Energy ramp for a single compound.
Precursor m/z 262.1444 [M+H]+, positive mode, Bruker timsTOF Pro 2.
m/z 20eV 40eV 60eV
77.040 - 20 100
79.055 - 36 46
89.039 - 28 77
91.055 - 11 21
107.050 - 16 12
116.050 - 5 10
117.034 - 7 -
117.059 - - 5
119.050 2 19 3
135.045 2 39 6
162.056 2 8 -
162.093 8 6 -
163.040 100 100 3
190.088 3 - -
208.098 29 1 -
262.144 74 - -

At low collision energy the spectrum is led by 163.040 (C9H7O3+); at high energy, 77.040 (C6H5+) takes over.
Molecular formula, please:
C15H19NO3
Structure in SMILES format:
c1(C(=O)N(CC)CC2CC2)cccc(CC(=O)O)c1
